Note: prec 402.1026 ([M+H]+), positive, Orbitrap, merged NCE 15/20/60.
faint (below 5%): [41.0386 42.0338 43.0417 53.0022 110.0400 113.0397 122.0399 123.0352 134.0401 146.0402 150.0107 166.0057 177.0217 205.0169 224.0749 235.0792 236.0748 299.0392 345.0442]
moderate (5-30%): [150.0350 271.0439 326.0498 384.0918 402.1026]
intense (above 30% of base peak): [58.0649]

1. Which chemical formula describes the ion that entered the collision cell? C20H18ClFN3O3+
2. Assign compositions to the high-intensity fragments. 384.0918 C20H16ClFN3O2+, 326.0498 C17H10ClFN3O+, 58.0649 C3H8N+
3. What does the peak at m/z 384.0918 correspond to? C20H16ClFN3O2+
4. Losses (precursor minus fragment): H2O (water) to 384.0918
5. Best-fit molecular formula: C20H17ClFN3O3
6. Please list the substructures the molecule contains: amide; alcohol; benzene ring; aryl fluoride; aryl chloride
7. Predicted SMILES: CC(CO)NC(=O)c1cc(-c2ccc(Cl)cc2)nn(-c2cccc(F)c2)c1=O
